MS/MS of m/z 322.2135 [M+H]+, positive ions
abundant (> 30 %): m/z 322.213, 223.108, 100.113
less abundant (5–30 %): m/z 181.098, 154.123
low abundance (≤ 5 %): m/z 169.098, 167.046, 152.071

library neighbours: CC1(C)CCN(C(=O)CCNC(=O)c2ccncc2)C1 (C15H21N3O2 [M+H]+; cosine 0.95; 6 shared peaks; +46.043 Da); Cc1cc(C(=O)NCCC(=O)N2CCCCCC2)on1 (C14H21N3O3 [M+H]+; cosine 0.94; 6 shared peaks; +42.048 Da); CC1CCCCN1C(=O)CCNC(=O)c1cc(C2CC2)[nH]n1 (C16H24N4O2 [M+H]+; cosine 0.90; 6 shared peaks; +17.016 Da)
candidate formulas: C10H27N9OS (+0.9 ppm), C16H32ClNO3 (-2.6 ppm), C17H27N3O3 (+3.1 ppm), C15H29F2N3S (+3.7 ppm), C11H28N7O2P (+6.3 ppm); 15 CHNOPSFCl formulas within 10 ppm
formula: C17H27N3O3
rdbe: 6
groups: amide
smiles: C1CCCCCN1C(=O)CCNC(=O)c1cc(C(C)CC)no1
instrument: Bruker timsTOF Pro 2
collision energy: 20 eV
ccs: 187.2
